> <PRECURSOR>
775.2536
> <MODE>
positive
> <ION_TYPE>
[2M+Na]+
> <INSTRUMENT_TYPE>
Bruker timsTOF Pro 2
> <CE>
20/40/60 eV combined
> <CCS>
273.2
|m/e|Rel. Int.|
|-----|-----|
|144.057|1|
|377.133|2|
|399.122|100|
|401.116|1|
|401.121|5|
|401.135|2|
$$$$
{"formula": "C16H20N6O3S", "precursor_ion": "C32H40N12NaO6S2+", "rdbe": "10", "smiles": "n1oc2ncc(S(=O)(=O)N3CCN(CC)C(c4ncc[nH]4)C3)cc2c1C", "name": "1-ethyl-2-(1H-imidazol-2-yl)-4-({3-methyl-[1,2]oxazolo[5,4-b]pyridin-5-yl}sulfonyl)piperazine"}
